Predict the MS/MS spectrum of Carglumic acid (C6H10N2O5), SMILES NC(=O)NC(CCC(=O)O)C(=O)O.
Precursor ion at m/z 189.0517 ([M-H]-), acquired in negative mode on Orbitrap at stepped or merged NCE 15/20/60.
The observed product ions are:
(146.0454 100) [C5H8NO4-] (128.0348 27) [C5H6NO3-] (102.0556 12) [C4H8NO2-] (189.0509 4) [C6H9N2O5-]
